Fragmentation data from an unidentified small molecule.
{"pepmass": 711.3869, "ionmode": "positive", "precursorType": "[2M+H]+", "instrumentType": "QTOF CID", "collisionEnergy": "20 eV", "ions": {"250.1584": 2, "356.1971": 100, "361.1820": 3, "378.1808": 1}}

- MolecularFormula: C20H25N3O3
- Translate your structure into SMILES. CC1Cc2c(C(=O)N3Cc4ccccc4OC(C)(C)C3)n[nH]c2C(C)O1
